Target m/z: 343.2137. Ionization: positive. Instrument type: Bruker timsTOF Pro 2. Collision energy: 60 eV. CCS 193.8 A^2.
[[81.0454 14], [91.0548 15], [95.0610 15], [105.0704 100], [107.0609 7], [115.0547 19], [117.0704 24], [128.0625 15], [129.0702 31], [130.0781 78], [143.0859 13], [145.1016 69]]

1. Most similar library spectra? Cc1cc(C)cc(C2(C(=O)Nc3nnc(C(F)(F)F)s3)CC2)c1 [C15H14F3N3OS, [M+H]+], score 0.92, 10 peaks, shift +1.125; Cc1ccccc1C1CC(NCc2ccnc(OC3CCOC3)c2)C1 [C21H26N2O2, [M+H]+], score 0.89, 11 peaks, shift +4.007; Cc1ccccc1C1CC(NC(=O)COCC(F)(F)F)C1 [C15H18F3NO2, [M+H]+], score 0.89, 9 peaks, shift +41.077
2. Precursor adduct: [M+H]+
3. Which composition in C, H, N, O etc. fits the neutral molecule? C19H26N4O2
4. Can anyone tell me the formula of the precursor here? C19H27N4O2+
5. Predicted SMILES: COCCn1cc(CNC(=O)NC2c3cc(C)ccc3CC2C)cn1
